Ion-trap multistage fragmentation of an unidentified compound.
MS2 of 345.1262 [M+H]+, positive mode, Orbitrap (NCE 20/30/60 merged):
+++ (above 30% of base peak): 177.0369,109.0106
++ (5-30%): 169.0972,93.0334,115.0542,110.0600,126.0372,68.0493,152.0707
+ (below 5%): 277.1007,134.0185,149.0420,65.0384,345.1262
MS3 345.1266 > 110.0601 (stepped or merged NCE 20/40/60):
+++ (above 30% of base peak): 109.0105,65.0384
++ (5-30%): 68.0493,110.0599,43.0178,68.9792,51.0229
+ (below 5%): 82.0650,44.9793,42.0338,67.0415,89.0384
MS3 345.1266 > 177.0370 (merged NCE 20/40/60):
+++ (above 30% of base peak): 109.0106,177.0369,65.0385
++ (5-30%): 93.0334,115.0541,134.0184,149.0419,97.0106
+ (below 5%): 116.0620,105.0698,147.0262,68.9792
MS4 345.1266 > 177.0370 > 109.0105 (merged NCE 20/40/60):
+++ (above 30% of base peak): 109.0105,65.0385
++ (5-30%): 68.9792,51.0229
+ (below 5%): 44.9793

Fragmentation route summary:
C18H21N2O3S+ -(C12H13NO2S)-> C6H8NO+
C18H21N2O3S+ -(C8H12N2O2)-> C10H9OS+ -(C4H4O)-> C6H5S+
Q: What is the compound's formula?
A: C18H20N2O3S
Q: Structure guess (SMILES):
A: Cc1noc(C)c1CCC(=O)NCC(c1ccsc1)c1ccco1
